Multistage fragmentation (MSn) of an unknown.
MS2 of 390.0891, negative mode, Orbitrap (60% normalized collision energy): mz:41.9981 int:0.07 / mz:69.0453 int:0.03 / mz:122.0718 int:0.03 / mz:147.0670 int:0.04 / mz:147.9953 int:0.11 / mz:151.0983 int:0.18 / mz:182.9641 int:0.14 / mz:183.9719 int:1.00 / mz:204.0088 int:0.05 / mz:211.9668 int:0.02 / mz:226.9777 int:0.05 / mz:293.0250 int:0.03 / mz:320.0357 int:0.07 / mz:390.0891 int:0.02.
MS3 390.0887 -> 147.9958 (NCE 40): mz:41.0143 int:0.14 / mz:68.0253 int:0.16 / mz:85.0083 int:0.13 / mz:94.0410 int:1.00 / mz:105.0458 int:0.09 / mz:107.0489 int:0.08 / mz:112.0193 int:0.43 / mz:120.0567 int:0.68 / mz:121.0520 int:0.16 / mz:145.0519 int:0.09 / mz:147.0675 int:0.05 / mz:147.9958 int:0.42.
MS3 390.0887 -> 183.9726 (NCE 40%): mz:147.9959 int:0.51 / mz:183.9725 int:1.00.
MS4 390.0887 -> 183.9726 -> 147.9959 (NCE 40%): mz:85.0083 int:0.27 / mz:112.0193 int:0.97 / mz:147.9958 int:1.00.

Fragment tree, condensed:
C18H18Cl2N5O- -(C10H15ClN4O)-> C8H3ClN-
C18H18Cl2N5O- -(C10H14N4O)-> C8H4Cl2N- -(ClH)-> C8H3ClN-
adduct	[M-H]-
formula	C18H19Cl2N5O
smiles	C1(c2nncn2CC)CCN(C(=O)c2cc3c(Cl)c(Cl)ccc3[nH]2)CC1
